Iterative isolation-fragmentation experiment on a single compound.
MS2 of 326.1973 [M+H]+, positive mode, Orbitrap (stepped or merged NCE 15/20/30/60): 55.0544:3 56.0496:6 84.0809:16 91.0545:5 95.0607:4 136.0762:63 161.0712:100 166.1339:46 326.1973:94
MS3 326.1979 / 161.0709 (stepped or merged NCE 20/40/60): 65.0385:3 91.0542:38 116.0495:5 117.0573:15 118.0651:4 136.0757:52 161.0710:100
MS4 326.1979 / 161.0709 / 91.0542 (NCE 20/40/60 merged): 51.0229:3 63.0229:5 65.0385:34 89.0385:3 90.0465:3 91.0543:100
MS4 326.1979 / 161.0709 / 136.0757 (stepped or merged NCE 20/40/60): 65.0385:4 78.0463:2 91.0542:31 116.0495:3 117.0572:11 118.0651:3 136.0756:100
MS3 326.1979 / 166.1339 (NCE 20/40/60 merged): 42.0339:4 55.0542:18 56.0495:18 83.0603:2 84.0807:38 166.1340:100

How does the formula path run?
C18H24N5O+, minus C9H15N3 gives C9H9N2O+
C18H24N5O+, minus C9H8N2O gives C9H16N3+
{"formula": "C18H23N5O", "smiles": "Cn1nccc1C1CCN(C(=O)Nc2ccc3c(n2)CCC3)CC1"}
